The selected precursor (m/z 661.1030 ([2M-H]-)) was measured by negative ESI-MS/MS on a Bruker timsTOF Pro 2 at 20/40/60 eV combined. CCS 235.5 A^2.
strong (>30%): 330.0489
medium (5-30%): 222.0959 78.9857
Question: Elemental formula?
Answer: C13H17NO5S2
Question: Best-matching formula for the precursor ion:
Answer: C26H33N2O10S4-
Question: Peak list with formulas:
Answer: 78.9857 CH3O2S-
Question: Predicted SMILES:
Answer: Cc1sc(C(=O)N2CCCC2C(=O)O)cc1CS(C)(=O)=O
